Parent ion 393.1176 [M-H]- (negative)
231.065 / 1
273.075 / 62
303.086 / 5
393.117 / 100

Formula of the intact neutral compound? C19H22O9
Which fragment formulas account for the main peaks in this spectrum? 303.086 C16H15O6-; 273.075 C15H13O5-
Chemical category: Organooxygen compounds / Carbohydrates and carbohydrate conjugates
Candidate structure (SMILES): CC(=O)Cc1cc(=O)c2c(C)cc(O)c(C3OC(CO)C(O)C(O)C3O)c2o1
Annotated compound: Aloeresin B
Instrument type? Orbitrap ID-X
Collision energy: NCE 20%
